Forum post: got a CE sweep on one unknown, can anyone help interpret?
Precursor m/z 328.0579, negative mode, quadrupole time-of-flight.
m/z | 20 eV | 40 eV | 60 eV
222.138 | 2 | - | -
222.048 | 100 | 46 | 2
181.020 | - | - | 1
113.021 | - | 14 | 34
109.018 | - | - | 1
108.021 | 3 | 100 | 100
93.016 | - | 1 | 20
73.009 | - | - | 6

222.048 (C10H6F2N3O-) is most intense at low collision energy but is overtaken by 108.021 (C4H2N3O-) at high collision energy.
Anyone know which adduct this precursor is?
[M-H]-
Write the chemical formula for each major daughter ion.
222.048 C10H6F2N3O-, 113.021 C6H3F2-, 108.021 C4H2N3O-
Which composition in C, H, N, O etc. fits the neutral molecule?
C13H13F2N3O3S
Give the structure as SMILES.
CS(=O)(=O)CCn1ccc(NC(=O)c2ccc(F)c(F)c2)n1
